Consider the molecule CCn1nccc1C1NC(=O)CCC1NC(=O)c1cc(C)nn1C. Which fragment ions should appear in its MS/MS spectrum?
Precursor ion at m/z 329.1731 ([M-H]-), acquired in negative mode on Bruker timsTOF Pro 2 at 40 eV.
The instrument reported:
faint [≤ 5 %]	233.1024
moderate [5–30 %]	138.0680 / 160.0869 / 178.0982 / 190.0977 / 190.1032
intense [> 30 %]	95.0618 / 162.0671
CCS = 182.1
